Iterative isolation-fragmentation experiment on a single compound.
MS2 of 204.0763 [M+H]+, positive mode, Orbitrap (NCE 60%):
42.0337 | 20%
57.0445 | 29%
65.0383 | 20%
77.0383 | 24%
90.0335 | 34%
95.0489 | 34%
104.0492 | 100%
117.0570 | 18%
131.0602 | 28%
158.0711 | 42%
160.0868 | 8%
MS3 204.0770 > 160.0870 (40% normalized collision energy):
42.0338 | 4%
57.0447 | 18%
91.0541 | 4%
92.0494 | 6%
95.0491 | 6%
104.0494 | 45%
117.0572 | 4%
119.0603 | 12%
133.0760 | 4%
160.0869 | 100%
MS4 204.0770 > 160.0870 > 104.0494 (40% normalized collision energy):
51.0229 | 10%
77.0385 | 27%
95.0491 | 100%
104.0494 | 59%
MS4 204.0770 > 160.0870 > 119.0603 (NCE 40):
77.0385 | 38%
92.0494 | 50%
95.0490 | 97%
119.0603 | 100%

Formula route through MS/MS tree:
C10H10N3O2+ -(CO2)-> C9H10N3+ -(C2H4N2)-> C7H6N+
C10H10N3O2+ -(CO2)-> C9H10N3+ -(C2H3N)-> C7H7N2+
Formula:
C10H9N3O2
What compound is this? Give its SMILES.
Cn1cnc(-c2ccc(C(=O)O)cc2)n1
What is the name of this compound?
4-(1-methyl-1H-1,2,4-triazol-3-yl)benzoic acid
